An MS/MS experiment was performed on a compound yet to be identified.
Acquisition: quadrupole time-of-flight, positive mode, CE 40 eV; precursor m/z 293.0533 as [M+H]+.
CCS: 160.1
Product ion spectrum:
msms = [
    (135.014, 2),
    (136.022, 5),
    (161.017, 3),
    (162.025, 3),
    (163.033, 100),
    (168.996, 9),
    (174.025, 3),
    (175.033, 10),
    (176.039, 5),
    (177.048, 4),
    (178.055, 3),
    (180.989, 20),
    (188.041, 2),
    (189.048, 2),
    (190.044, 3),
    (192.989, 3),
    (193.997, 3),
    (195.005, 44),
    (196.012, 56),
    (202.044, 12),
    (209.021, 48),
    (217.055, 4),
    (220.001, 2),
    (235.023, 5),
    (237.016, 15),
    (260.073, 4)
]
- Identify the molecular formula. C12H12N4OS2
- Enter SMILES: Cc1nnc(CSc2ncnc3sc(C)c(C)c23)o1
